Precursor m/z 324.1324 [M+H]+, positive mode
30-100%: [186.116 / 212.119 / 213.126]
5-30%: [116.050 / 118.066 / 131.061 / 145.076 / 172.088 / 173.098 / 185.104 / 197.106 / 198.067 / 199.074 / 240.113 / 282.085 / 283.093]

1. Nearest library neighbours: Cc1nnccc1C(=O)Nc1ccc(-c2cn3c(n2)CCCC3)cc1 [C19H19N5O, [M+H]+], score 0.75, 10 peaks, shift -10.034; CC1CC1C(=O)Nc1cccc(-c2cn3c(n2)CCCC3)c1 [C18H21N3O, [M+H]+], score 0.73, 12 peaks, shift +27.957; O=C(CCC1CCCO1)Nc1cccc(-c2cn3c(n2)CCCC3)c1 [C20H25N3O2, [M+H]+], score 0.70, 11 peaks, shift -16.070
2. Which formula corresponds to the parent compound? C16H16F3N3O
3. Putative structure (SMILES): O=C(CC(F)(F)F)Nc1cccc(-c2cn3c(n2)CCCC3)c1
4. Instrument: Bruker timsTOF Pro 2
5. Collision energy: 60 eV
6. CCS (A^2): 178.0
